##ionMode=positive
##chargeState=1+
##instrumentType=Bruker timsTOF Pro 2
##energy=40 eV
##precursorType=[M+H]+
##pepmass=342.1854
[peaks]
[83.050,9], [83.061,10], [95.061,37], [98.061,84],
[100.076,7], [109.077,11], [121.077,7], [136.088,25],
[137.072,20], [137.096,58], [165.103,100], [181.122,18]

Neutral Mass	341.1773
Precursor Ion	C16H28N3O3S+
Fragments	165.103 C9H13N2O+; 137.072 C7H9N2O+; 136.088 C7H10N3+; 98.061 C5H8NO+; 95.061 C5H7N2+
Formula	C16H27N3O3S
Smiles	Cn1cc(C2OCCCC2NS(=O)(=O)CC2CCCCC2)cn1
